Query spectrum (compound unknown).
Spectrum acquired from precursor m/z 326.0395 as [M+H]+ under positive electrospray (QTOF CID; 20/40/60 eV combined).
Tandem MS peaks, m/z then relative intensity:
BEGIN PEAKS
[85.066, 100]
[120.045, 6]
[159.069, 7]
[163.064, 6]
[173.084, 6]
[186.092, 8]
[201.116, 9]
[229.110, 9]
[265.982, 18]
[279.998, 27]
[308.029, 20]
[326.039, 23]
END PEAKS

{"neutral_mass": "325.0314", "fragments": "308.029 C14H15BrNO2+; 279.998 C12H11BrNO2+; 85.066 C5H9O+", "neutral_losses": "H2O (water) to 308.029", "formula": "C14H16BrNO3", "smiles": "C1CN(C(=O)C2(C)CCCO2)c2ccc(Br)cc2O1"}
